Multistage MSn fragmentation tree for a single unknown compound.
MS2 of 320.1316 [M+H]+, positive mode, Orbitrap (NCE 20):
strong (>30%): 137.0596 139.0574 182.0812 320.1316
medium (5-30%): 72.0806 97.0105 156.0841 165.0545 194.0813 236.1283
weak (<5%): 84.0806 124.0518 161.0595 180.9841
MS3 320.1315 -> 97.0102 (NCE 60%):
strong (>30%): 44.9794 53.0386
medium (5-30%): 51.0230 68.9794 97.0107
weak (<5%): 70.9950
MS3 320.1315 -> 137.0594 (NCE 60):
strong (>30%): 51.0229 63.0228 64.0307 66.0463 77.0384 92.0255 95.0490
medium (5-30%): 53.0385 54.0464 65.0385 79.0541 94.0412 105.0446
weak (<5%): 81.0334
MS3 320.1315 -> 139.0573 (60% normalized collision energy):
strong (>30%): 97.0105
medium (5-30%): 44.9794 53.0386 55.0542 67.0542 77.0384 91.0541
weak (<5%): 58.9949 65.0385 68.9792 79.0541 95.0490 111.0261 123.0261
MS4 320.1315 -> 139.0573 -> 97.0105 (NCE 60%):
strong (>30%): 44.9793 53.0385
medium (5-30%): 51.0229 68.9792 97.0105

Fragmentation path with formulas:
C17H22NO3S+ -(C9H13NOS)-> C8H9O2+
C17H22NO3S+ -(C9H11NO3)-> C8H11S+ -(C3H6)-> C5H5S+
formula	C17H21NO3S
smiles	COc1ccc(OCC(=O)NCC(C)(C)c2ccsc2)cc1
